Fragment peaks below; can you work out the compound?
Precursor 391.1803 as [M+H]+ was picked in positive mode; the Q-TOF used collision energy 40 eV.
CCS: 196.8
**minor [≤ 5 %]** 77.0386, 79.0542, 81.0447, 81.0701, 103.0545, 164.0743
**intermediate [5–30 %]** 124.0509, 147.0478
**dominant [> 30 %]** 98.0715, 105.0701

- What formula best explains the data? C19H26N4O3S
- Give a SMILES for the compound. Cc1cn(C(C)c2ccccc2)nc1NC(=O)NCC1CCS(=O)(=O)CC1
